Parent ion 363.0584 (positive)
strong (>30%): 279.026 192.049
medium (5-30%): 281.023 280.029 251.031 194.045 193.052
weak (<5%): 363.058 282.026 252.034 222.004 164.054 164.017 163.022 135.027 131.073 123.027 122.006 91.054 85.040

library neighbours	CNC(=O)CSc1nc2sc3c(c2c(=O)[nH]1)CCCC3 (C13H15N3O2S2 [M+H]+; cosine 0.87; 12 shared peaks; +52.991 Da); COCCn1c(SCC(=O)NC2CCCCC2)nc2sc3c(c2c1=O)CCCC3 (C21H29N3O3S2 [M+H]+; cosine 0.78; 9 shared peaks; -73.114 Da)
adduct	[M+H]+
candidate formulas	C15H14N4O3S2 (+1.1 ppm), C12H15N2O9P (-1.1 ppm), C13H24Cl2O3S2 (-9.0 ppm), C11H18Cl2F2N4OS (-9.7 ppm); 159 CHNOPSFCl formulas within 10 ppm
formula	C15H14N4O3S2
fragments	279.026 C12H11N2O2S2+; 251.031 C11H11N2OS2+
smiles	O=C(CSc1nc2sc3c(c2c(=O)[nH]1)CCCC3)Nc1ccon1
instrument	Bruker timsTOF Pro 2
collision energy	20/40/60 eV combined
ccs	181.0
